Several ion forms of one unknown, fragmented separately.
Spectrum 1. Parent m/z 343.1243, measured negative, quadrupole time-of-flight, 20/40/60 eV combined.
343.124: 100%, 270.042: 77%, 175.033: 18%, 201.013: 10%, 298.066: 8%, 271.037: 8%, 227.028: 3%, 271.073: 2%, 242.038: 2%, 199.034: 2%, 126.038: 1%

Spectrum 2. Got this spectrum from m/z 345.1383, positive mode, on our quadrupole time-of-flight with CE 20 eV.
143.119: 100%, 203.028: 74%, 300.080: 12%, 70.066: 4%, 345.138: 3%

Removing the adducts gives 344.1316 from 343.1243 as [M-H]-; 344.1310 from 345.1383 as [M+H]+.
FORMULA: C17H20N4O2S
FRAGMENTS: from the [M+H]+ precursor, 300.080 C15H14N3O2S+, 203.028 C10H7N2OS+, 143.119 C7H15N2O+, 70.066 C4H8N+
SMILES: CN(C)C(=O)C1CCCN1C(=O)Nc1cc(-c2ccccc2)ns1
